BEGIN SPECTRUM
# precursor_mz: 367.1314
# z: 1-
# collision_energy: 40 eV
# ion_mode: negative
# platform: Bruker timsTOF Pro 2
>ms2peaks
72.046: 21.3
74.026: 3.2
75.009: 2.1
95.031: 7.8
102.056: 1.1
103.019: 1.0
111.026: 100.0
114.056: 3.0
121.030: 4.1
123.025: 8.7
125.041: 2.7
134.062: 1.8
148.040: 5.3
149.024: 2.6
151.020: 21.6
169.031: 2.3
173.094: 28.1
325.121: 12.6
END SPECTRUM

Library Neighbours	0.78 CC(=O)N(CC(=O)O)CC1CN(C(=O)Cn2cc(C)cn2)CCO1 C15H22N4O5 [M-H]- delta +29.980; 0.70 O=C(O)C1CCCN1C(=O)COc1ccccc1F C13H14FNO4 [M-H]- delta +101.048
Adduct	[M-H]-
Neutral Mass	368.1384
Formula	C17H21FN2O6
Fragments	325.121 C15H18FN2O5-; 173.094 C7H13N2O3-; 151.020 C8H4FO2-; 148.040 C8H6NO2-; 123.025 C7H4FO-; 111.026 C6H4FO-; 95.031 C6H4F-; 72.046 C3H6NO-
Diagnostic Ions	74.026 = glycinate
Smiles	CC(=O)N(CC(=O)O)CC1CN(C(=O)COc2ccccc2F)CCO1
